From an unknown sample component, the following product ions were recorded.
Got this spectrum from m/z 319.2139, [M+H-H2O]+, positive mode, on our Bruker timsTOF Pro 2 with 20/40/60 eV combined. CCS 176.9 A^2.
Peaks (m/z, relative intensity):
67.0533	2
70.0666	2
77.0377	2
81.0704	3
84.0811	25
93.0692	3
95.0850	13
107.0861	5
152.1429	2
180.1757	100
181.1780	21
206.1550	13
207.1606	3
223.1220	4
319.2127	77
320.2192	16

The [M+H-H2O]+ assignment implies a neutral mass of 319.2139 + 17.0033 = 336.2172 Da.
Considering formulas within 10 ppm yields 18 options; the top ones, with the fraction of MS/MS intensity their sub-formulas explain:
C15H33N2O4P -1.8 ppm, 76%
C17H28N4O3 +3.1 ppm, 83%
C12H29ClN8O +5.7 ppm, 78%
C12H26F2N8O -7.7 ppm, 83%
C22H28N2O -8.8 ppm, 75%
Tied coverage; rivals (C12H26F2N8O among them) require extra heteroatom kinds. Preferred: C17H28N4O3, +3.1 ppm, RDBE 6.
Here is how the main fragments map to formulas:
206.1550 C13H20NO+, loss of C4H7N3O
180.1757 C12H22N+, loss of C5H5N3O2
107.0861 C8H11+, loss of C9H16N4O2
95.0850 C7H11+, loss of C10H16N4O2
93.0692 C7H9+, loss of C10H18N4O2
84.0811 C5H10N+, loss of C12H17N3O2; tetrahydropyridinium (piperidine type)
Here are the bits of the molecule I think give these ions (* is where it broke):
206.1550 *C(=O)N1CCCCC1C1CC(C)CCC1*
180.1757 *C1CCC(C)CC1C1CCCCN1*
95.0850 *C1CCC(C)CC1*
93.0692 *C1CCC(C)CC1*
In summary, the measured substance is C1CCC(C2CC(C)CCC2O)N(C(=O)NCc2nonc2C)C1, of composition C17H28N4O3.
